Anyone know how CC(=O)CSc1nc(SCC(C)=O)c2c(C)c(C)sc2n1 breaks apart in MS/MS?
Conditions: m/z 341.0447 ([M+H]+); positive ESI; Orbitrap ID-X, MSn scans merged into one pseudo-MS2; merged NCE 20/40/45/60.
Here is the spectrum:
m/z,rel. int.
163.0324,10
179.0638,3
182.0092,7
193.9966,3
195.0045,3
207.0046,4
208.0124,3
209.0202,11
221.0203,5
222.0281,13
223.0359,18
226.9767,4
239.9845,4
240.9923,35
242.0002,4
251.0308,3
265.0465,24
266.0544,5
299.0342,29
341.0442,100
